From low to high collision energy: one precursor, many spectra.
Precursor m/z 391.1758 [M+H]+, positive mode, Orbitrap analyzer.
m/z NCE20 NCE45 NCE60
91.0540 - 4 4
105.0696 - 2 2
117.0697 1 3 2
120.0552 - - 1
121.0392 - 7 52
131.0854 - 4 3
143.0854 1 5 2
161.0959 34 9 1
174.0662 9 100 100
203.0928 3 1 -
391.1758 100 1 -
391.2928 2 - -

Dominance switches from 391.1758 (C22H23N4O3+) to 174.0662 (C9H8N3O+) across the collision energy range.
Question: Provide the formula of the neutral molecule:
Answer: C22H22N4O3
Question: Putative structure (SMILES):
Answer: O=C(N1CC(c2nc(-c3ccncc3)no2)C1)C1(c2ccccc2)CCOCC1
